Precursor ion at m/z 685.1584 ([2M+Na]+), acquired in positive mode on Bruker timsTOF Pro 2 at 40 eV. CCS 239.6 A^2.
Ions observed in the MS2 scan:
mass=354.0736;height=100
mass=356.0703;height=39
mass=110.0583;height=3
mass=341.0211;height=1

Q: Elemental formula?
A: C15H14ClN5O2
Q: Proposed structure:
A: N#Cc1ccc(-n2ccc(NC(=O)N3CCC(O)C3)n2)c(Cl)c1
